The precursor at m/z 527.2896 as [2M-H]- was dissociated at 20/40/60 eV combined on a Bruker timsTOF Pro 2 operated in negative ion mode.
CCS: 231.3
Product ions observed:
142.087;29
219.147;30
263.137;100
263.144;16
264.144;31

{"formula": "C14H20N2O3", "name": "2-{1-[3-(1H-pyrrol-1-yl)propanoyl]piperidin-2-yl}acetic acid", "smiles": "O=C(O)CC1CCCCN1C(=O)CCn1cccc1"}
